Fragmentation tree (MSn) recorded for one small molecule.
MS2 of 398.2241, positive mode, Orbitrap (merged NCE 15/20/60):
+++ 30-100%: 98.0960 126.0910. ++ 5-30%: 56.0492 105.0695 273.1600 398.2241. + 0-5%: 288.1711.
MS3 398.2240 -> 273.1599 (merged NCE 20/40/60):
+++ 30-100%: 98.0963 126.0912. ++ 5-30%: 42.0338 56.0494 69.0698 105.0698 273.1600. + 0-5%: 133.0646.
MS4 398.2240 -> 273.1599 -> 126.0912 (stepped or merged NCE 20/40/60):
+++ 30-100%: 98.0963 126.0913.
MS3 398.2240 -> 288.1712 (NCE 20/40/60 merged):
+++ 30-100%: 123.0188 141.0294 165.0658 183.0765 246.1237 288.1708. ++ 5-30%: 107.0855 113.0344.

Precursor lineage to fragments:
C23H29FN3O2+ -(C7H8FN)-> C16H21N2O2+ -(C9H9NO)-> C7H12NO+
C23H29FN3O2+ -(C7H7F)-> C16H22N3O2+
{"adduct": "[M+H]+", "formula": "C23H28FN3O2", "smiles": "Cc1ccc(CNC(=O)C2(C)CCN(C(=O)Nc3ccc(C)c(F)c3)CC2)cc1", "name": "N1-(3-FLUORO-4-METHYLPHENYL)-4-METHYL-N4-[(4-METHYLPHENYL)METHYL]PIPERIDINE-1,4-DICARBOXAMIDE"}
